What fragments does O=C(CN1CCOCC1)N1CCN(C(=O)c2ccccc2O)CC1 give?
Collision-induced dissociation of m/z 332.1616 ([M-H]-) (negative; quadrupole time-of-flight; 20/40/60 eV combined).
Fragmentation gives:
82.0283|28 C4H4NO-
93.0353|287 C6H5O-
162.0562|357 C9H8NO2-
187.0874|29 C11H11N2O-
205.0981|1000 C11H13N2O2-
332.1627|832 C17H22N3O4-
